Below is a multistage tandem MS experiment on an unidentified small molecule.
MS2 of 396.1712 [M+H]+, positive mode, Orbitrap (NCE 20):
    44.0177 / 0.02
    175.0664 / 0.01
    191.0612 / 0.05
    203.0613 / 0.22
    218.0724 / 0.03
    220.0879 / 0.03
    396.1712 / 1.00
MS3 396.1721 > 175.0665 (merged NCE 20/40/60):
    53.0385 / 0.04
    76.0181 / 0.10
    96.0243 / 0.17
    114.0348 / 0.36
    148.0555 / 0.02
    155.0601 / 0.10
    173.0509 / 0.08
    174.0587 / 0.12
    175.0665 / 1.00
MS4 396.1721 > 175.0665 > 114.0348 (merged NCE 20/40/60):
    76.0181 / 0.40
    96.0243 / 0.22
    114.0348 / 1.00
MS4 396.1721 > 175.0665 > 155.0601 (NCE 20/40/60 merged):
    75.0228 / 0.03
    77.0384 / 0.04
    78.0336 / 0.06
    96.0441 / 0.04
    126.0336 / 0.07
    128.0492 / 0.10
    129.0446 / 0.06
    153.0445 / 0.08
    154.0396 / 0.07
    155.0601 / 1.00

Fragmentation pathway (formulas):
C22H23FN3O3+ -(C12H15NO3)-> C10H8FN2+ -(C2H4FN)-> C8H4N+
C22H23FN3O3+ -(C12H15NO3)-> C10H8FN2+ -(FH)-> C10H7N2+
Give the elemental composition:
C22H22FN3O3
Structure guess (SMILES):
CC(C)c1ccc(OCC(=O)N2CCc3nc4ccc(F)cn4c(=O)c3C2)cc1
